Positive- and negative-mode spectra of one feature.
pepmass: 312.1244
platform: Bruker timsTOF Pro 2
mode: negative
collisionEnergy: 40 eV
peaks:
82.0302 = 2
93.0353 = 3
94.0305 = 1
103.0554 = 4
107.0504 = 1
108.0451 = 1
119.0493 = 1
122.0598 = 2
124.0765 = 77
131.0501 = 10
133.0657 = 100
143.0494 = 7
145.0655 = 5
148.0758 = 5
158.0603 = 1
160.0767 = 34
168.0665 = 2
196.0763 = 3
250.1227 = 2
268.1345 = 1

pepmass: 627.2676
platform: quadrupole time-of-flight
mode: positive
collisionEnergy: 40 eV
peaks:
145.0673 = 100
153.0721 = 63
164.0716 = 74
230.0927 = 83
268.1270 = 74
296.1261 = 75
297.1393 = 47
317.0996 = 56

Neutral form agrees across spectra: 313.1317 from 312.1244 as [M-H]-; 313.1302 from 627.2676 as [2M+H]+.
Q: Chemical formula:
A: C18H19NO4
Q: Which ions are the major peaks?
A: from the [2M+H]+ precursor, 164.0716 C9H10NO2+; 145.0673 C10H9O+
Q: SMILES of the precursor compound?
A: Cc1c(CNC(=O)C2CC3(C2)CC3C(=O)O)oc2ccccc12
